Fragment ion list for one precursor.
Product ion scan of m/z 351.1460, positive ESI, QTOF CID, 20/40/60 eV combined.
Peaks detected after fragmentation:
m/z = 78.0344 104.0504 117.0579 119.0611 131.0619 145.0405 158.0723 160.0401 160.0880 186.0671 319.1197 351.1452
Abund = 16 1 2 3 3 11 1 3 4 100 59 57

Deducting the [M+H]+ adduct from the precursor gives 351.1460 - 1.0073 = 350.1387 Da.
For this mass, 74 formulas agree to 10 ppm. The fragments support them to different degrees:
C12H18N10OS +0.4 ppm, 100%
C16H19FN4O4 -0.9 ppm, 100%
C17H23N2O4P -2.3 ppm, 100%
C19H18N4O3 +2.4 ppm, 100%
Fragment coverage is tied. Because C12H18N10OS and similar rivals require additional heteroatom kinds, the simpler C19H18N4O3 is chosen (+2.4 ppm; RDBE 13).
The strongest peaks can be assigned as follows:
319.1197 C18H15N4O2+, loss of methanol (CH4O)
186.0671 C10H8N3O+, loss of C9H11NO2
160.0880 C9H10N3+, loss of C10H9NO3
78.0344 C5H4N+, loss of C14H15N3O3
Fragmentation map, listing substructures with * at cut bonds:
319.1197 *C(=O)c1cccc(NC(=O)c2cnn(-c3ccccn3)c2C)c1C
186.0671 *C(=O)c1cnn(-c2ccccn2)c1C
160.0880 *c1cnn(-c2ccccn2)c1C
78.0344 *c1ccccn1
In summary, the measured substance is COC(=O)c1cccc(NC(=O)c2cnn(-c3ccccn3)c2C)c1C, of composition C19H18N4O3.
